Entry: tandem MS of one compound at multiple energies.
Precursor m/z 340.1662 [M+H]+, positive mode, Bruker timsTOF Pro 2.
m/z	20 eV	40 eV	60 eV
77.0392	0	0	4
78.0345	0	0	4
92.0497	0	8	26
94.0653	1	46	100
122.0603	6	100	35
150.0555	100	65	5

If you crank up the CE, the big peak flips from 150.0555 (C8H8NO2+) to 94.0653 (C6H8N+).
Fragment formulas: 150.0555 C8H8NO2+; 122.0603 C7H8NO+; 94.0653 C6H8N+; 92.0497 C6H6N+. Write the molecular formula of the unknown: C19H21N3O3. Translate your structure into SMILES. Cc1ccn(CC(=O)NC2CC(C)N(c3ccccc3)C2=O)c(=O)c1. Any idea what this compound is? 2-(4-methyl-2-oxo-1,2-dihydropyridin-1-yl)-N-(5-methyl-2-oxo-1-phenylpyrrolidin-3-yl)acetamide.
